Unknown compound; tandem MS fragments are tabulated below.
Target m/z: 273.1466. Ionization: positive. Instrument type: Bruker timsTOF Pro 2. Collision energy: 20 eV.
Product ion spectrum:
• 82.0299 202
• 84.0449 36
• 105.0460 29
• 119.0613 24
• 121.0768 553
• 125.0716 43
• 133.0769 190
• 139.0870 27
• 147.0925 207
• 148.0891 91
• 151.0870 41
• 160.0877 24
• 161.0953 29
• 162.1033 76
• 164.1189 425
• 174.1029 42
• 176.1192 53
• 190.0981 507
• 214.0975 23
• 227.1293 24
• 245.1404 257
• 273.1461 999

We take [M+H]+, so the intact neutral weighs 273.1466 - 1.0073 = 272.1393 Da.
Mass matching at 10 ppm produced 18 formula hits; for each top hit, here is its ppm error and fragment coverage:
C10H17FN6O2 -1.4 ppm, 79%
C13H16N6O +2.8 ppm, 100%
C11H21N4O2P -3.3 ppm, 79%
C12H20N2O5 +7.7 ppm, 65%
C10H20N6OS -9.6 ppm, 70%
Since C13H16N6O explains more fragment intensity than any rival, it was chosen (+2.8 ppm, RDBE 9).
Fragments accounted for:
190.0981 C10H12N3O+, loss of C3H5N3
164.1189 C9H14N3+, loss of C4H3N3O
148.0891 C8H10N3+, loss of C5H7N3O
147.0925 C9H11N2+, loss of C4H6N4O
133.0769 C8H9N2+, loss of C5H8N4O
121.0768 C7H9N2+, loss of C6H8N4O
82.0299 C4H4NO+, loss of C9H13N5
Fragment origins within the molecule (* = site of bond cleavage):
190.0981 *C(=O)N1CCN(c2ccccn2)CC1
164.1189 *N1CCN(c2ccccn2)CC1
147.0925 *CCN(CC*)c1ccccn1
Our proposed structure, Cn1nncc1C(=O)N1CCN(c2ccccn2)CC1, matches the formula C13H16N6O.
